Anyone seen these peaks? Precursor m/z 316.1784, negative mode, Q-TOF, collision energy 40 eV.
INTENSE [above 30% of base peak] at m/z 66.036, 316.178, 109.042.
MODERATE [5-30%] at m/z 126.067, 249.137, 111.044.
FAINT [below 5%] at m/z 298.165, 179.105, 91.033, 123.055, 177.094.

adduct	[M-H]-
precursor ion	C16H22N5O2-
neutral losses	H2O (water) to 298.165
formula	C16H23N5O2
groups	amide
smiles	Cn1nc(CC2CCCCC2NC(=O)c2ccc[nH]2)n(C)c1=O
